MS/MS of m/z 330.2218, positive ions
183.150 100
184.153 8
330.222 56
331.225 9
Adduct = [M+H]+
Formula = C16H31N3O2S
Fragments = 183.150 C10H19N2O+
Smiles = CC(C)CN1CCCC1CNC(=O)N1CCS(=O)CC(C)C1
Instrument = Bruker timsTOF Pro 2
Collision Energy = 20 eV
Ccs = 172.5
